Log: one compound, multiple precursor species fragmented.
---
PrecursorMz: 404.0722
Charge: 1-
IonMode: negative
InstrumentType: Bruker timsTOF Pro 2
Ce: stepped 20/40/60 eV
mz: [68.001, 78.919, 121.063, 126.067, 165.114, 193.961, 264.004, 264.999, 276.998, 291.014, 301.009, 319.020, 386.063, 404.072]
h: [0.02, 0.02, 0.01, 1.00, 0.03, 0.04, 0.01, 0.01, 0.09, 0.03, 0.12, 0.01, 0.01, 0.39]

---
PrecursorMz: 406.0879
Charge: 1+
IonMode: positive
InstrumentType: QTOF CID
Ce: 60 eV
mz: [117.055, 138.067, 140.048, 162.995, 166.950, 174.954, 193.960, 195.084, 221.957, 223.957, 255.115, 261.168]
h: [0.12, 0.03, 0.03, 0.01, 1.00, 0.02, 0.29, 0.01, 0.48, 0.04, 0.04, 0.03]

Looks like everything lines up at 405.0795 from 404.0722 as [M-H]-; 405.0806 from 406.0879 as [M+H]+ neutral.
- Determine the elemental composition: C17H20BrN5O2
- What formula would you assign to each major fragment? from the [M+H]+ precursor, 193.960 C8H5BrN+; 138.067 C6H8N3O+; 117.055 C8H7N+
- What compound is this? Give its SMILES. CN(C)Cc1nc(C(C)(C)NC(=O)c2cc3ccc(Br)cc3[nH]2)no1
